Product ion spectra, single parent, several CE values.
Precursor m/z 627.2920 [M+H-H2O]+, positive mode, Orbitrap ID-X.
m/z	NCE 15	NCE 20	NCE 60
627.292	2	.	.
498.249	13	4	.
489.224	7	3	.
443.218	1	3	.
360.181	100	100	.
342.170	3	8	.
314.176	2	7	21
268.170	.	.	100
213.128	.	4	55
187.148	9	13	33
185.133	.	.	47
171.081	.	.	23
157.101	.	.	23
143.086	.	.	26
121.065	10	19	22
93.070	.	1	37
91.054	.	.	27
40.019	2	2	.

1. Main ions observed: 498.249 C28H36NO7+, 360.181 C20H26NO5+, 314.176 C19H24NO3+, 213.128 C15H17O+, 187.148 C14H19+, 185.133 C14H17+, 171.081 C12H11O+, 157.101 C12H13+
2. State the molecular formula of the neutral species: C33H44N2O11
3. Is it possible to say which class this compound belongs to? Pentacarboxylic acids and derivatives
4. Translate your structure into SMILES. CC=CC=CC=CC(=O)OC1C(NC(CCC(=O)O)C(=O)O)C2=C(C(=O)N(C(CCC(=O)O)C(=O)O)C2)C2(C)CCCC(C)(C)C12
